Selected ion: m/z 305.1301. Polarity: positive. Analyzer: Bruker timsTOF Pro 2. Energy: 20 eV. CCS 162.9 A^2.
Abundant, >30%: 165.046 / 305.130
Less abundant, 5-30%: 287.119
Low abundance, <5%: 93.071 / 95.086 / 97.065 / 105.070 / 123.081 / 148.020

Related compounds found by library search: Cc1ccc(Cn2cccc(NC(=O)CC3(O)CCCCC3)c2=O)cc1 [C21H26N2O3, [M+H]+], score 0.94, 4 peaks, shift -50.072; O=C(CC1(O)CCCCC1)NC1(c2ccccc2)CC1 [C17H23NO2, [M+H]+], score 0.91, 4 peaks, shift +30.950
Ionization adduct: [M+H]+
Which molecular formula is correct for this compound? C16H17FN2O3
Can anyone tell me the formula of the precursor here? C16H18FN2O3+
Neutral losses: H2O (water) to 287.119
Output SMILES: N#Cc1c(F)cccc1C(=O)NC1CC(O)C12CCOCC2
